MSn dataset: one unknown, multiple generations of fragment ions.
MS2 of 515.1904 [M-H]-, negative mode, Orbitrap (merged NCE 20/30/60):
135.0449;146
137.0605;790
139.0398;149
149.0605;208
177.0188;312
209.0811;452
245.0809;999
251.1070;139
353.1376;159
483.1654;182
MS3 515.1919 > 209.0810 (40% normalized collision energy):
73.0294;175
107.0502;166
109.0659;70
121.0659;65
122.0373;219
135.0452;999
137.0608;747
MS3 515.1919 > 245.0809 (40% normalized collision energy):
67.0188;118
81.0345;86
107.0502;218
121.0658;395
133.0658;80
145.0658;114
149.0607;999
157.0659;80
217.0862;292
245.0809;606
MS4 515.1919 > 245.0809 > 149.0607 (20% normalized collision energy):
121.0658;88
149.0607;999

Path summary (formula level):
C27H31O10- -(C16H18O6)-> C11H13O4-
C27H31O10- -(C13H18O6)-> C14H13O4- -(C5H4O2)-> C9H9O2-
- Give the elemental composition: C27H32O10
- Proposed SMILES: COC(=O)C(O)C1C2(C)CC3(O)C(C(=O)C2O)C24OC25CC(=O)OC(c2ccoc2)C5(C)CCC4C13C
